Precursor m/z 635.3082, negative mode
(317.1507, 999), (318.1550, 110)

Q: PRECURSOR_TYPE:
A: [2M-H]-
Q: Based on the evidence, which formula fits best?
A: C17H22N2O4
Q: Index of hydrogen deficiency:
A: 8
Q: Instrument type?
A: Bruker timsTOF Pro 2
Q: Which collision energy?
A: 20 eV
Q: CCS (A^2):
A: 240.5
